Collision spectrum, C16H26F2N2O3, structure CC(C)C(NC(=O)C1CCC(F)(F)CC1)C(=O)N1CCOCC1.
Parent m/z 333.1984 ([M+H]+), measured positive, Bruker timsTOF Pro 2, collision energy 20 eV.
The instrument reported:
72.081|124, 88.076|1000, 198.129|21, 218.135|818, 246.130|422
